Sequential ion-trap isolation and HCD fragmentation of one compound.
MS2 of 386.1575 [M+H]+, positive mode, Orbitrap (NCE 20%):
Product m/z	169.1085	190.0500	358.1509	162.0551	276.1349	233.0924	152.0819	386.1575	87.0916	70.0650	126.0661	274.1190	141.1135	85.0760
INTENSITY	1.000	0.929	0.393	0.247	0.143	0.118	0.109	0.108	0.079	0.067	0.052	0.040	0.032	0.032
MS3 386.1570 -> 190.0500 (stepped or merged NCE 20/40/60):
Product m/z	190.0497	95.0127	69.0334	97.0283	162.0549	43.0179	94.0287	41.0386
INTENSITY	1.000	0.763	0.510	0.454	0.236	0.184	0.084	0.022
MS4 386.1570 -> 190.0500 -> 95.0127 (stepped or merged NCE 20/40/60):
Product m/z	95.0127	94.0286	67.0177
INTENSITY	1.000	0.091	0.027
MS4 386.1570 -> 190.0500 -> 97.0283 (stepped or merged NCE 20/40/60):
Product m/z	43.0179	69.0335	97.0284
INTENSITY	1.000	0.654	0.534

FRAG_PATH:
C17H20N7O4+ -(C7H12N6O)-> C10H8NO3+
formula: C17H19N7O4
smiles: Cc1oc(-c2ccco2)nc1CC(=O)N1CCN(C(=O)Cn2cnnn2)CC1
